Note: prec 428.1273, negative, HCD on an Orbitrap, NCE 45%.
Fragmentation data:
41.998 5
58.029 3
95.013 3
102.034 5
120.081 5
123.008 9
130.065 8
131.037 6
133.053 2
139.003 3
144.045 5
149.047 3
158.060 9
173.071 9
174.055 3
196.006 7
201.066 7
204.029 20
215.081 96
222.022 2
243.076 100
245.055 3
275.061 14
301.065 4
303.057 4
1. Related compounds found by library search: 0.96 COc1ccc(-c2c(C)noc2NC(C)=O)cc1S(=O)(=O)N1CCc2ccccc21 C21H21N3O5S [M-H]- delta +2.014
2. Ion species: [M-H]-
3. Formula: C21H23N3O5S
4. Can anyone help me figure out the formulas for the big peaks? 243.076 C13H11N2O3-, 215.081 C12H11N2O2-, 173.071 C10H9N2O-
5. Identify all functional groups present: amide; methoxy; aniline nitrogen; sulfonamide; benzene ring
6. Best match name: N-(4-{4-METHOXY-3-[METHYL(4-METHYLPHENYL)SULFAMOYL]PHENYL}-3-METHYL-1,2-OXAZOL-5-YL)ACETAMIDE
7. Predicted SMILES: COc1ccc(-c2c(C)noc2NC(C)=O)cc1S(=O)(=O)N(C)c1ccc(C)cc1
